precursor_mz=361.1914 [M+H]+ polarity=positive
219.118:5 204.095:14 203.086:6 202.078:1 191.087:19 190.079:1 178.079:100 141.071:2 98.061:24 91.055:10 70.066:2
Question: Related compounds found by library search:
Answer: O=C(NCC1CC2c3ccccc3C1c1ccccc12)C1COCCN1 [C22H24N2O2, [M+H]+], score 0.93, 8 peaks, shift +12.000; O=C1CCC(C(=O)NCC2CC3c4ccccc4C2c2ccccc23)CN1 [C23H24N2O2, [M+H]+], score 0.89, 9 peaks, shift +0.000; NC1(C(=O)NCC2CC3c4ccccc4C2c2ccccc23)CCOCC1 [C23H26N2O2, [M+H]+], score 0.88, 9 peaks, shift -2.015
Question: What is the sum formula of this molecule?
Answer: C23H24N2O2
Question: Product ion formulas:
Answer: 204.095 C16H12+; 191.087 C15H11+; 178.079 C14H10+; 98.061 C5H8NO+; 91.055 C7H7+
Question: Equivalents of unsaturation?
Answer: 13
Question: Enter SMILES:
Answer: O=C1CCCC(C(=O)NCC2CC3c4ccccc4C2c2ccccc23)N1
Question: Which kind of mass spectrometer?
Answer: Bruker timsTOF Pro 2
Question: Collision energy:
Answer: 60 eV
Question: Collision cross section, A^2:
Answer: 192.1
